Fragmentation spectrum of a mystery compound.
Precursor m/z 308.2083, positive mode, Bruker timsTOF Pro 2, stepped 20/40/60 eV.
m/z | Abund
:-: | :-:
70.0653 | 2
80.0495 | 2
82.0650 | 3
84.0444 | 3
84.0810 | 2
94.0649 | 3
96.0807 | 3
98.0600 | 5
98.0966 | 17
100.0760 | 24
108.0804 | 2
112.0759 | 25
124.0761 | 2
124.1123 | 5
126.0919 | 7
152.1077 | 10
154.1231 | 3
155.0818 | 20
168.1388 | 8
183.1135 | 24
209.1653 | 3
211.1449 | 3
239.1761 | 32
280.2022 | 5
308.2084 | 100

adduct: [M+H]+
neutral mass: 307.2008
diagnostic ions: 100.0760 = methylene-morpholinium
formula: C15H25N5O2
smiles: CCC1CN(C(=O)CCn2ccnn2)CC1N1CCOCC1
